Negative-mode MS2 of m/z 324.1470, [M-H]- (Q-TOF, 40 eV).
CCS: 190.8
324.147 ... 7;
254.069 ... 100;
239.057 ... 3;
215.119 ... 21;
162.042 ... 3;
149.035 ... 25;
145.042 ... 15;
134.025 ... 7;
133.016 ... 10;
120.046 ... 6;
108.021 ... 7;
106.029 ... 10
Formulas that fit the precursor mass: C17H19N5O2 (+1.2 ppm), C12H20ClN9 (+3.9 ppm), C12H17F2N9 (-9.9 ppm); 30 CHNOPSFCl formulas within 10 ppm. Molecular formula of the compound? C17H19N5O2. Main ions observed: 254.069 C12H8N5O2-, 133.016 C5HN4O-, 120.046 C7H6NO-. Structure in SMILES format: O=c1nc(NCc2ccc(OC3CCCC3)cc2)[nH]c2[nH]ncc12.
